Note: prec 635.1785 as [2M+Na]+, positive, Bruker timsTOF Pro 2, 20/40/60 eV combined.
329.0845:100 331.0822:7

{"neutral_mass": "306.0951", "formula": "C14H15FN4OS", "rdbe": "9"}
